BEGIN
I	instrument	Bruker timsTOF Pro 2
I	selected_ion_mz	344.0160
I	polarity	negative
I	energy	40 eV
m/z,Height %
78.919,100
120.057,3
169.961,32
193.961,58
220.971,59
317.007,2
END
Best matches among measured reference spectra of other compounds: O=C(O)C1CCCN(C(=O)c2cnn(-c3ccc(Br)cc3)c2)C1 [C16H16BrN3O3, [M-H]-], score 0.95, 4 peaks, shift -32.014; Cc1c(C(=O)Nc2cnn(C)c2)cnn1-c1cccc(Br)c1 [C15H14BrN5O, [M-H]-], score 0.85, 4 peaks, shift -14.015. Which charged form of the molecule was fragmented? [M-H]-. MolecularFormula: C14H12BrN5O. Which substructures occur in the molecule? amide; benzene ring; pyrazole; aryl bromide. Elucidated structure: c1cc(Br)ccc1-n1cc(C(=O)Nc2cnn(C)c2)cn1.
